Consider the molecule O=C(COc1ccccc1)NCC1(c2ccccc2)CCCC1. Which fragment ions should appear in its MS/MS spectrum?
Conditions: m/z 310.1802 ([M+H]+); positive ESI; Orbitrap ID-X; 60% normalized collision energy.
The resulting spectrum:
|peak|m/z|Intensität|Zuordnung|
|-----|-----|-----|-----|
|1|67.0539|5|C5H7+|
|2|77.0383|2|C6H5+|
|3|79.0539|13|C6H7+|
|4|81.0695|14|C6H9+|
|5|91.0539|100|C7H7+|
|6|95.0488|9|C6H7O+|
|7|107.0488|28|C7H7O+|
|8|117.0695|7|C9H9+|
